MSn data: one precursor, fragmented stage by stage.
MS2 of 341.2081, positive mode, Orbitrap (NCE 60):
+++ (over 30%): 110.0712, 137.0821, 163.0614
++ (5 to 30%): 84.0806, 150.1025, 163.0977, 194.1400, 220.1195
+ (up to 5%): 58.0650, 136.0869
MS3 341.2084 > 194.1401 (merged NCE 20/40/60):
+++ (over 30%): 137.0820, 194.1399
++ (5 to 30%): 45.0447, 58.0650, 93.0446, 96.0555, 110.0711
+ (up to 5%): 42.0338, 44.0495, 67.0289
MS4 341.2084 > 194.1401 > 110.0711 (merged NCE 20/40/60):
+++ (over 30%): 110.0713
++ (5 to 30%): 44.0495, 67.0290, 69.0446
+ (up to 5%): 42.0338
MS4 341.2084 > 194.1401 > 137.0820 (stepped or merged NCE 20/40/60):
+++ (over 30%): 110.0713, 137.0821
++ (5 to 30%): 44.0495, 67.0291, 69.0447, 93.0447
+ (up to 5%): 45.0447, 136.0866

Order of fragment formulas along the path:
C18H25N6O+ -(C9H9NO)-> C9H16N5+ -(C3H7N)-> C6H9N4+
1. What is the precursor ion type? [M+H]+
2. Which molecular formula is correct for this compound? C18H24N6O
3. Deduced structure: CCc1ccccc1NC(=O)Nc1cc(N2CCN(C)CC2)ncn1
